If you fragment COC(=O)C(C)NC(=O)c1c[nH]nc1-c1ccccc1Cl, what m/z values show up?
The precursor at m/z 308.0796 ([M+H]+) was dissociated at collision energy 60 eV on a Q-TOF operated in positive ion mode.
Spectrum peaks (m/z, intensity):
102.034 20
111.000 68 C6H4Cl+
114.035 31
114.047 19
123.001 57
138.011 38
142.053 24 C9H6N2+
149.016 32
150.011 100
170.048 16
178.006 69
205.018 32 C10H6ClN2O+
